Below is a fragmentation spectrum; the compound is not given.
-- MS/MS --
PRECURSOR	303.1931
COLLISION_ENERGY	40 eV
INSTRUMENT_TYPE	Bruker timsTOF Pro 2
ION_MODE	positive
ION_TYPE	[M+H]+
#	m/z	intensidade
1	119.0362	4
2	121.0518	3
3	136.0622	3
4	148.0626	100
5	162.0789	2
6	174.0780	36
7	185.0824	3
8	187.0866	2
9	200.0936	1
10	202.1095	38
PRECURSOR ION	C15H23N6O+
FRAGMENTS	202.1095 C10H12N5+, 174.0780 C8H8N5+, 148.0626 C6H6N5+, 136.0622 C5H6N5+, 121.0518 C5H5N4+, 119.0362 C5H3N4+
DIAGNOSTIC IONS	136.0622 = protonated adenine
FORMULA	C15H22N6O
GROUPS	secondary amine, aniline nitrogen, piperidine, imidazole, pyrimidine
SMILES	c1nc(N2CCC(NC3CCOCC3)CC2)c2[nH]cnc2n1
